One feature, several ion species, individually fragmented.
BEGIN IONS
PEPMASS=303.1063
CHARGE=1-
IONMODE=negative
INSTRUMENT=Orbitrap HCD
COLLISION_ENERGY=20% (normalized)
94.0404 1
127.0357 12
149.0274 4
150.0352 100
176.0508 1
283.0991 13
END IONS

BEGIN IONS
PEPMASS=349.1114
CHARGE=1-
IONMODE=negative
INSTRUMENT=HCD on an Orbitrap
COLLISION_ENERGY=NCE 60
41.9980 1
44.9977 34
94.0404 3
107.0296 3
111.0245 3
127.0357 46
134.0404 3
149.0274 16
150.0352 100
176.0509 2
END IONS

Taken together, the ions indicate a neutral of 304.1136 from 303.1063 as [M-H]-; 304.1132 from 349.1114 as [M+HCOO]-.
Formula: C15H14F2N4O
Top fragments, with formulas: from the [M-H]- precursor, 283.0991 C15H12FN4O-
Predicted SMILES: O=C(Cc1ccc(F)cc1F)NC1CN(c2cnccn2)C1
